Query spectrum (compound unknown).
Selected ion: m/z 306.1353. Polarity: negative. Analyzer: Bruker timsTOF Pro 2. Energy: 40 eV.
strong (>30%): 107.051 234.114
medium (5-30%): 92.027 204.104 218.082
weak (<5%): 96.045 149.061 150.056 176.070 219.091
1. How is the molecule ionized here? [M-H]-
2. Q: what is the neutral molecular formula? C16H21NO5
3. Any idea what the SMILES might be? c1(OC)cccc(C(=O)N(CCC(=O)O)C2CCOCC2)c1
